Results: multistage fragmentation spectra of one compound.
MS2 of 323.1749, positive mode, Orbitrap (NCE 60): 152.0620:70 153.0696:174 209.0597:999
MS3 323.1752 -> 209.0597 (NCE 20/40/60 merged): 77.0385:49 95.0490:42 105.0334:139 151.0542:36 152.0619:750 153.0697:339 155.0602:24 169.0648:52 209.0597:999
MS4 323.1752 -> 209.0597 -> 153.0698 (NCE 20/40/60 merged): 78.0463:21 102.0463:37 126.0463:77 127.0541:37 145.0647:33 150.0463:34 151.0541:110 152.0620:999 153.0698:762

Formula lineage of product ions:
C20H23N2O2+ -(C6H14N2)-> C14H9O2+ -(C2O2)-> C12H9+
How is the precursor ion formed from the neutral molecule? [M+H]+
What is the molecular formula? C20H22N2O2
Proposed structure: C1CN(C(=O)c2ccccc2C(=O)c2ccccc2)CCN1CC
